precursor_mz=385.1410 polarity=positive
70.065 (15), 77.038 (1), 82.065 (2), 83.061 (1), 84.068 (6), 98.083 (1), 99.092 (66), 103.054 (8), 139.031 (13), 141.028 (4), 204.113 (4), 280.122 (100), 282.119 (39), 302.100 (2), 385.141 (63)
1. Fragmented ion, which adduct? [M+Na]+
2. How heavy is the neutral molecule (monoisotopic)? 362.1510
3. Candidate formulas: C11H22F4N6OS (+1.6 ppm), C18H23ClN4O2 (+2.3 ppm), C13H23ClF4N4O (+5.9 ppm), C14H19ClN10 (+9.7 ppm); 87 CHNOPSFCl formulas within 10 ppm
4. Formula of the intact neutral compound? C18H23ClN4O2
5. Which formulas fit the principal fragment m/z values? 280.122 C14H19ClN3O+, 139.031 C8H8Cl+, 103.054 C8H7+, 99.092 C5H11N2+, 70.065 C4H8N+
6. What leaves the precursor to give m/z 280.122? C4H4NNaO
7. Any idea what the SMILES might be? Clc1cccc(C(C)NC(=O)N2CCN(Cc3cc(C)on3)CC2)c1
8. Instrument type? Bruker timsTOF Pro 2
9. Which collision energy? stepped 20/40/60 eV
10. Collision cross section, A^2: 179.0
